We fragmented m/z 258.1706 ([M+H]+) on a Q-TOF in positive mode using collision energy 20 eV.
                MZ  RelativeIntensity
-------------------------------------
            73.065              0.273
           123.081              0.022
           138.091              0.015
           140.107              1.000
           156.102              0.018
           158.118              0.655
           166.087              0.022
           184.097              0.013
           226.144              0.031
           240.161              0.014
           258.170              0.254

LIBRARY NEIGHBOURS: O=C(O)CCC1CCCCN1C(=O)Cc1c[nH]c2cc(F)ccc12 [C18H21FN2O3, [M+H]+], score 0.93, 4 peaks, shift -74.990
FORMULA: C13H23NO4
FRAGMENTS: 158.118 C8H16NO2+; 140.107 C8H14NO+; 73.065 C4H9O+
SMILES: CCC(OC)C(=O)N1CCCCC1CCC(=O)O
NAME: 3-[1-(2-methoxybutanoyl)piperidin-2-yl]propanoic acid
